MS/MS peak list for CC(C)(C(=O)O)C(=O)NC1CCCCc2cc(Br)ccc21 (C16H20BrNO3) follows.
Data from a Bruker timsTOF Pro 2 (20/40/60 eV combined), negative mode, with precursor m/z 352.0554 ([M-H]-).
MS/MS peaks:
tall [>30%]:
78.918 [Br-],308.066 [C15H19BrNO-]
medium [5-30%]:
86.061 [C4H8NO-],352.055 [C16H19BrNO3-]
short [<5%]:
220.997 [C11H10Br-],228.140 [C15H18NO-]
CCS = 180.0
